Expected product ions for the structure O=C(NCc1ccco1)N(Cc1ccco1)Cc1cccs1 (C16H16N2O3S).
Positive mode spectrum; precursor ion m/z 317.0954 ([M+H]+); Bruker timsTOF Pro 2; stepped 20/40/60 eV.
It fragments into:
81.033 754 C5H5O+
97.011 999 C5H5S+
99.006 51
110.060 132 C6H8NO+
126.038 118 C6H8NS+
